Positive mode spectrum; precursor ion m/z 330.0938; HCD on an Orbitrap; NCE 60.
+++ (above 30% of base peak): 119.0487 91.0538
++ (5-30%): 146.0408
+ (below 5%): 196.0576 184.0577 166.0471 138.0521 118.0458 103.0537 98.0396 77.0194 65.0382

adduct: [M+H]+
formula: C15H14F3NO4
rdbe: 8
smiles: O=C(C1COc2ccccc21)N1CCC(C(=O)O)(C(F)(F)F)C1
name: 1-(2,3-dihydro-1-benzofuran-3-carbonyl)-3-(trifluoromethyl)pyrrolidine-3-carboxylic acid
